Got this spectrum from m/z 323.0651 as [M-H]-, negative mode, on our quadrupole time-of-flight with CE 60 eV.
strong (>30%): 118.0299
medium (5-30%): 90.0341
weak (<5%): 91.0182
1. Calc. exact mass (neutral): 324.0722
2. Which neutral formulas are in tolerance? C15H11F3N2O3 (+0.6 ppm), C12H16Cl2F2N4 (+1.1 ppm), C14H22Cl2O2S (+1.9 ppm), C9H16ClF3N2O5 (+7.4 ppm), C13H19ClFO4P (+9.3 ppm); 92 CHNOPSFCl formulas within 10 ppm
3. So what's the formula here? C15H11F3N2O3
4. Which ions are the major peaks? 118.0299 C7H4NO-, 90.0341 C6H4N-
5. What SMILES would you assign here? N#Cc1cccc(OCc2ccoc2C(=O)NCC(F)(F)F)c1
